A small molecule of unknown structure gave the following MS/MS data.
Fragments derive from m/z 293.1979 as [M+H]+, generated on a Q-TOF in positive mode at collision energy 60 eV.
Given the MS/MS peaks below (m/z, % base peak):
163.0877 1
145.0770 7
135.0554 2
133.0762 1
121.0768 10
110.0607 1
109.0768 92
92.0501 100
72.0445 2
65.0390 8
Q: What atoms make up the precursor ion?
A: C15H25N4O2+
Q: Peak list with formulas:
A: 145.0770 C9H9N2+; 121.0768 C7H9N2+; 109.0768 C6H9N2+; 92.0501 C6H6N+
Q: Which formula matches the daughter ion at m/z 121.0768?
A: C7H9N2+
Q: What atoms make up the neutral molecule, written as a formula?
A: C15H24N4O2
Q: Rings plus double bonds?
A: 6
Q: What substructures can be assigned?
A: amide; urea; pyridine
Q: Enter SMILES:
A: Cc1ccc(NC(=O)CCNC(=O)NC(C)C(C)C)nc1
